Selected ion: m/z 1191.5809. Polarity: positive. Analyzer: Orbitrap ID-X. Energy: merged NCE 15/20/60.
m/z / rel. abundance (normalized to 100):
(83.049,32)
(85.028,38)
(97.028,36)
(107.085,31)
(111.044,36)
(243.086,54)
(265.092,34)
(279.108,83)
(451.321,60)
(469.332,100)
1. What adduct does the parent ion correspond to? [M+H-H2O]+
2. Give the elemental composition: C57H92O27
3. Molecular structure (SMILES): CC1OC(OC2C(OC(=O)C34CCC(C)(C)CC3C3=CCC5C6(C)CC(O)C(OC7OC(CO)C(O)C(O)C7O)C(C)(CO)C6C(O)CC5(C)C3(C)CC4)OCC(O)C2O)C(O)C(O)C1OC1OCC(O)C(OC2OCC(O)(CO)C2O)C1O
4. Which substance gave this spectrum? Butyroside A
